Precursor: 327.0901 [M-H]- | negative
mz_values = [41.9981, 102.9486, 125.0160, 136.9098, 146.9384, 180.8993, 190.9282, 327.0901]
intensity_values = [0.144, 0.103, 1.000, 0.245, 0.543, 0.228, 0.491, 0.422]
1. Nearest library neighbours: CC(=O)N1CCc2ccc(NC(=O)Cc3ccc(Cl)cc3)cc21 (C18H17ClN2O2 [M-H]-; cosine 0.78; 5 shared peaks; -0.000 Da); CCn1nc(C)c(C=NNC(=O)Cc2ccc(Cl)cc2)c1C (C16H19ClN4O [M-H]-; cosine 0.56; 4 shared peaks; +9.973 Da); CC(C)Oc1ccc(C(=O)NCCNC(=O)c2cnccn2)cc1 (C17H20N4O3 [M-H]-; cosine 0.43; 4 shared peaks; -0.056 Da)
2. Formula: C18H17ClN2O2
3. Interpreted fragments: 125.0160 C7H6Cl-, 41.9981 CNO-
4. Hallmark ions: 41.9981 = cyanate
5. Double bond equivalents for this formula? 11
6. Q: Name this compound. 2-(4-chlorophenyl)-N-(5-oxo-1-phenylpyrrolidin-3-yl)acetamide
7. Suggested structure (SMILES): O=C(Cc1ccc(Cl)cc1)NC1CC(=O)N(c2ccccc2)C1
8. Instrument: Orbitrap ID-X
9. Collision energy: 20% (normalized)
